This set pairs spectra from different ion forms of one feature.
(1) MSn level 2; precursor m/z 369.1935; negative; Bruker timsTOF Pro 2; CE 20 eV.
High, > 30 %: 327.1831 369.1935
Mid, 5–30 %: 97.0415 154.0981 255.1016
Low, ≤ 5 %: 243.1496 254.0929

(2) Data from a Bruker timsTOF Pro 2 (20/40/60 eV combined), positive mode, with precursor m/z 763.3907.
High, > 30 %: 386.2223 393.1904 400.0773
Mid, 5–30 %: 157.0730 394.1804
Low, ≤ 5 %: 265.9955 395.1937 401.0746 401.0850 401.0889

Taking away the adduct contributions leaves 370.2008 from 369.1935 as [M-H]-; 370.2007 from 763.3907 as [2M+Na]+.
- Which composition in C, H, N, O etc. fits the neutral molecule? C20H26N4O3
- Formula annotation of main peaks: from the [M-H]- precursor, 327.1831 C18H23N4O2-; 254.0929 C14H12N3O2-; 154.0981 C7H12N3O-; 97.0415 C4H5N2O-
- Can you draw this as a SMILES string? CCCCC(Nc1ccc2c(c1)CCCC(=O)N2)C(=O)Nc1cc(C)on1
